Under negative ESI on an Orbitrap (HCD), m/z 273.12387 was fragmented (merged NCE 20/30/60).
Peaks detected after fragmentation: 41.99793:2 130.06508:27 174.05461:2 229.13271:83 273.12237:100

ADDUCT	[M-H]-
FORMULA	C15H18N2O3
SMILES	c12cc(C(=O)NC(C(=O)O)C(C)C)ccc1ccn2C
